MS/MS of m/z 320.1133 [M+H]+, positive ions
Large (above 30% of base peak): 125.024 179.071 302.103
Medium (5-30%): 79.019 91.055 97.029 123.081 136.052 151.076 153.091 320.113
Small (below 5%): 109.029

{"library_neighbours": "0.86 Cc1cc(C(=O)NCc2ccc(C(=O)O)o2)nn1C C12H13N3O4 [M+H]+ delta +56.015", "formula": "C16H17NO6", "precursor_ion": "C16H18NO6+", "fragments": "302.103 C16H16NO5+, 179.071 C10H11O3+, 125.024 C6H5O3+, 97.029 C5H5O2+, 79.019 C5H3O+", "rdbe": "9", "groups": "carboxylic acid; amide; methoxy; benzene ring; furan", "smiles": "COc1cc(C(=O)NCc2ccc(C(=O)O)o2)cc(OC)c1C", "instrument": "Bruker timsTOF Pro 2", "collision_energy": "stepped 20/40/60 eV", "ccs": "177.7"}
